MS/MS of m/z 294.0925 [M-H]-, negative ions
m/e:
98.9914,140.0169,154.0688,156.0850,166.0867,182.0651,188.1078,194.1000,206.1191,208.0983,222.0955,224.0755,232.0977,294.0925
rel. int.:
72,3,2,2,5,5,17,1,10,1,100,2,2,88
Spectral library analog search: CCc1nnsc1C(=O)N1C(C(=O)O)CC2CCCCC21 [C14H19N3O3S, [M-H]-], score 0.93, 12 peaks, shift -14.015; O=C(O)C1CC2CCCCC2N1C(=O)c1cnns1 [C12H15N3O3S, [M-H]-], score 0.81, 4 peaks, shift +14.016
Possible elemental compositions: C13H17N3O3S (+2.4 ppm), C11H19F2N3S2 (+3.2 ppm), C12H19ClFNO4 (+3.8 ppm), C12H22ClNO3S (-3.8 ppm), C11H14FN7S (-6.0 ppm); 35 CHNOPSFCl formulas within 10 ppm
Provide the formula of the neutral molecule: C13H17N3O3S
Fragment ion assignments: 166.0867 C9H12NO2-
Present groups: carboxylic acid, amide, pyrrolidine
Resolved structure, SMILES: Cc1nnsc1C(=O)N1C(C(=O)O)CC2CCCCC21
State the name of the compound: 1-(4-methyl-1,2,3-thiadiazole-5-carbonyl)-octahydro-1H-indole-2-carboxylic acid
MS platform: Bruker timsTOF Pro 2
Which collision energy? 20 eV
CCS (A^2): 165.7
